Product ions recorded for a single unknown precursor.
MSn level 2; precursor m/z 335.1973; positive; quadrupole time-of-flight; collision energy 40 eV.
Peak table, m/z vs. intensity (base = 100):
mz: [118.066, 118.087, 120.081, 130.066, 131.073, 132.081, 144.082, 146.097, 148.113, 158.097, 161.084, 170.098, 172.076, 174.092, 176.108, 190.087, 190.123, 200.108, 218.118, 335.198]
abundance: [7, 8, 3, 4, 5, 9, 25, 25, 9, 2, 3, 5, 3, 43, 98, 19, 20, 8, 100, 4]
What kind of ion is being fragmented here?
[M+H]+
MS2 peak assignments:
218.118 C13H16NO2+; 190.123 C12H16NO+; 190.087 C11H12NO2+; 176.108 C11H14NO+; 174.092 C11H12NO+; 148.113 C10H14N+; 146.097 C10H12N+; 144.082 C10H10N+
Note: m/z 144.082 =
C10H10N+
Interpret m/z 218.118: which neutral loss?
C5H11NO2
MolecularFormula:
C18H26N2O4
Double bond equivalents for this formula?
7
Compound:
1-[2-(hydroxymethyl)morpholin-4-yl]-3-[2-(morpholin-4-yl)phenyl]propan-1-one
Any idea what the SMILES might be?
O=C(CCc1ccccc1N1CCOCC1)N1CCOC(CO)C1
